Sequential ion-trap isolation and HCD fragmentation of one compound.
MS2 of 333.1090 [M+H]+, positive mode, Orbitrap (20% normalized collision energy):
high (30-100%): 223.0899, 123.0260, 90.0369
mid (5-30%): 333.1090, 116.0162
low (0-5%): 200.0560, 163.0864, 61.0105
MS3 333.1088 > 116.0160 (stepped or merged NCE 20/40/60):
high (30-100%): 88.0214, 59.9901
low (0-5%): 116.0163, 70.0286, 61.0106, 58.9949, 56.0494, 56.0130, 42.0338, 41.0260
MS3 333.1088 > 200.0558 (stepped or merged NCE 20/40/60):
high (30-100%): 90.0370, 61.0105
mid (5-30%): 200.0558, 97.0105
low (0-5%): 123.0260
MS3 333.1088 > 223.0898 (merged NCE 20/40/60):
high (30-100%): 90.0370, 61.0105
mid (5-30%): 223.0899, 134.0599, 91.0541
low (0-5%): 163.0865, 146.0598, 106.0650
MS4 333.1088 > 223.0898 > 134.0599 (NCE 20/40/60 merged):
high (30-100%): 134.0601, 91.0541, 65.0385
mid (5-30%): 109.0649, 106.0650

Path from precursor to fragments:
C17H21N2OS2+ -(C13H15NS)-> C4H6NOS+
C17H21N2OS2+ -(C8H7NO)-> C9H14NS2+
C17H21N2OS2+ -(C6H6S)-> C11H15N2OS+ -(C3H7NS)-> C8H8NO+
Which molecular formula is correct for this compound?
C17H20N2OS2
Give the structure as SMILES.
Cc1ccccc1NC(=O)N1CCSC(c2cccs2)CC1
